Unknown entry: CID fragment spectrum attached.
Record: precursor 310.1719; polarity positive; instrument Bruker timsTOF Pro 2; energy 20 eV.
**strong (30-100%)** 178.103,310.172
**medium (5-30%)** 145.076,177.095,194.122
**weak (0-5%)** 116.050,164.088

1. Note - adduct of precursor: [M+H]+
2. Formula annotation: C19H20FN3
3. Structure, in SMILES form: N#Cc1ccc(CNCC2CCN(c3ccc(F)cc3)C2)cc1
